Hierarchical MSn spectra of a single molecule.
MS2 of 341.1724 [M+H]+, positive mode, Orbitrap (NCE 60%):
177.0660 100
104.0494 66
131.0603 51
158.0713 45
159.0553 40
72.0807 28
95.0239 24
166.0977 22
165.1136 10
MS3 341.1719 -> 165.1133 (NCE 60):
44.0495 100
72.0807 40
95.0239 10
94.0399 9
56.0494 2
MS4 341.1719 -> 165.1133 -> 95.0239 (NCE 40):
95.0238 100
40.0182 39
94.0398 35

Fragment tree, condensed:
C17H21N6O2+ -(C9H8N2O2)-> C8H13N4+
Question: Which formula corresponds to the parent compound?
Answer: C17H20N6O2
Question: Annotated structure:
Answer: CCN(CCNC(=O)c1ccn[nH]1)C(=O)c1cc(C)cc2cn[nH]c12
